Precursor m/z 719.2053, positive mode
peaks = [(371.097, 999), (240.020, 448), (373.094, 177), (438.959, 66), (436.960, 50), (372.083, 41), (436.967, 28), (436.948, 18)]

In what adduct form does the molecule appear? [2M+Na]+
Elemental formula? C16H20N4OS2
Proposed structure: CC1SCCN(C(=O)NCc2nnc(-c3ccccc3)s2)C1C
Which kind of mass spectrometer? Bruker timsTOF Pro 2
CE: 60 eV
Collision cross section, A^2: 255.4
